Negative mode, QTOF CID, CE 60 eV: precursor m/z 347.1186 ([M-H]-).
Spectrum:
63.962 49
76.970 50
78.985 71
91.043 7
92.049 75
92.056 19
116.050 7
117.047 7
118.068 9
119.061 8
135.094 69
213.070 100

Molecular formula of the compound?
C16H20N4O3S
Best-matching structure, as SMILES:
CC(NC(=O)NCc1cccnc1)c1ccccc1NS(C)(=O)=O
Which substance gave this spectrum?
1-[1-(2-methanesulfonamidophenyl)ethyl]-3-[(pyridin-3-yl)methyl]urea
